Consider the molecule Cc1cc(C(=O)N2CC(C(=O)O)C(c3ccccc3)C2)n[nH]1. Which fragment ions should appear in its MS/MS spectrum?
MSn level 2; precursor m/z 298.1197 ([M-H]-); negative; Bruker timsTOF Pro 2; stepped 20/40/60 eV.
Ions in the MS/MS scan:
peak_list:
  117.0718: 0.28  # C9H9-
  124.0519: 1.00  # C5H6N3O-
  136.0515: 0.06  # C6H6N3O-
  173.0600: 0.02  # C11H9O2-
  178.0636: 0.04  # C8H8N3O2-
  254.1309: 0.11  # C15H16N3O-
  280.1106: 0.03  # C16H14N3O2-
  298.1204: 0.52  # C16H16N3O3-
Ion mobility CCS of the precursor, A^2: 172.2
